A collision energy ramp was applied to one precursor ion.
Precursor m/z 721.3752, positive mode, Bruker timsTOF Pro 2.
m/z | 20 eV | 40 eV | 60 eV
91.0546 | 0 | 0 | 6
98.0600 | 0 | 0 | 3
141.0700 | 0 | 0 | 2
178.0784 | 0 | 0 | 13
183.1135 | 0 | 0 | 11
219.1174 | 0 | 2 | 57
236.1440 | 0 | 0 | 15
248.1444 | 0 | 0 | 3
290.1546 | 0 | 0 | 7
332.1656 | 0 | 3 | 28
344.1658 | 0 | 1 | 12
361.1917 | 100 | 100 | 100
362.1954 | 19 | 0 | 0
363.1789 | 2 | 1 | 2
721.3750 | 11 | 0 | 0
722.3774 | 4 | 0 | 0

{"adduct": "[2M+H]+", "fragments": "361.1917 C23H25N2O2+, 344.1658 C23H22NO2+, 332.1656 C22H22NO2+, 236.1440 C17H18N+, 219.1174 C17H15+, 183.1135 C9H15N2O2+, 178.0784 C14H10+", "formula": "C23H24N2O2", "smiles": "O=C1CCC(C(=O)NCC2CC3c4ccccc4C2c2ccccc23)CN1"}
